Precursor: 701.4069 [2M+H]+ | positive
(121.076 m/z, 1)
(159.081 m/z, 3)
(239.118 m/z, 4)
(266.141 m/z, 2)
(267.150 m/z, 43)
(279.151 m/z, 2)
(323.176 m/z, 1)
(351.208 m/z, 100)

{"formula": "C22H26N2O2", "groups": "amide, aniline nitrogen, benzene ring", "smiles": "N(C(=O)c1ccc(C2CCC2)cc1)c1ccc(NC2CCOCC2)cc1", "instrument": "Bruker timsTOF Pro 2", "collision_energy": "stepped 20/40/60 eV", "ccs": "296.2"}
